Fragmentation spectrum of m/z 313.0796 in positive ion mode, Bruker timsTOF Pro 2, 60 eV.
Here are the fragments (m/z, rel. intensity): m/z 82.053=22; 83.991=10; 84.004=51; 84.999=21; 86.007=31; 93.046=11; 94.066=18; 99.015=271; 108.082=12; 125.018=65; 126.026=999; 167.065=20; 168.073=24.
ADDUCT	[M+H]+
FORMULA	C12H16N4O2S2
RDBE	7
GROUPS	aniline nitrogen; sulfonamide; pyrazole; thiazole
SMILES	CC1CCc2nc(NS(=O)(=O)c3cnn(C)c3)sc2C1
NAME	1-methyl-N-(6-methyl-4,5,6,7-tetrahydro-1,3-benzothiazol-2-yl)-1H-pyrazole-4-sulfonamide
